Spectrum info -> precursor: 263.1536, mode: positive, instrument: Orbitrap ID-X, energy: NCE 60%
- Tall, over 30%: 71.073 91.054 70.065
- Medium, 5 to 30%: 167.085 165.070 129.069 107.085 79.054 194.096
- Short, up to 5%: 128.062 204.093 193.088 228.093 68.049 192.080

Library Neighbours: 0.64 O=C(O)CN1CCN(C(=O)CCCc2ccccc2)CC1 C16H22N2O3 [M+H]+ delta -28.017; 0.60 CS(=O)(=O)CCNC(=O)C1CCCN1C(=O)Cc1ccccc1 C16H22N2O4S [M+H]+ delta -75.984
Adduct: [M+H]+
Neutral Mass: 262.1470
Formula: C18H18N2
Fragments: 204.093 C16H12+; 194.096 C14H12N+; 167.085 C13H11+; 165.070 C13H9+; 128.062 C10H8+; 79.054 C6H7+; 71.073 C4H9N+; 70.065 C4H8N+
Diagnostic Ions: 70.065 = pyrrolinium (proline/pyrrolidine immonium)
Smiles: N#CC(c1ccccc1)(c1ccccc1)C1CCNC1
